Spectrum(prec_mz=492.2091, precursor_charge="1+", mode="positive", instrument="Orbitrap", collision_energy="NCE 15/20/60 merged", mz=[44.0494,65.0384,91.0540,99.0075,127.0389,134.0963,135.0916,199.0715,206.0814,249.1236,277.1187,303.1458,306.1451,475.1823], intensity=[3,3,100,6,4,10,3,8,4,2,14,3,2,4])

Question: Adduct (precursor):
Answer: [M+H]+
Question: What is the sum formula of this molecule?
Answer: C22H29N5O8
Question: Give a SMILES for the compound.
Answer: CCOC(=O)C=CC(=O)N(CC(N)=O)NC(=O)C(C)NC(=O)C(C)NC(=O)OCc1ccccc1
